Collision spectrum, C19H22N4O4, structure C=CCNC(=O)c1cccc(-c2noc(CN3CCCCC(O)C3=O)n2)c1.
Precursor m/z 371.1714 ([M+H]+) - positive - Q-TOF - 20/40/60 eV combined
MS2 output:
MAJOR (above 30% of base peak): 114.0921 [C6H12NO+], 314.1139 [C16H16N3O4+], 325.1657 [C18H21N4O2+], 371.1713 [C19H23N4O4+]. MODERATE (5-30%): 85.0651 [C5H9O+], 96.0813 [C6H10N+], 130.0293 [C8H4NO+], 142.0871 [C7H12NO2+], 145.0403 [C8H5N2O+], 170.0818, 332.1241. MINOR (below 5%): 102.0343 [C7H4N+], 214.0985 [C12H12N3O+].
CCS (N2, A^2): 187.2
